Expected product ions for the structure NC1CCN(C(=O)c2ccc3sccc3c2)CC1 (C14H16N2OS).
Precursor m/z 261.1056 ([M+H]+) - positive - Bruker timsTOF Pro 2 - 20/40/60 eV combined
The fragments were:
#1 <mz>89.0391</mz><i>18</i>
#2 <mz>133.0110</mz><i>62</i> C8H5S+
#3 <mz>161.0062</mz><i>100</i> C9H5OS+
#4 <mz>244.0798</mz><i>5</i> C14H14NOS+
#5 <mz>261.1062</mz><i>11</i> C14H17N2OS+
Ion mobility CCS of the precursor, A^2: 160.1
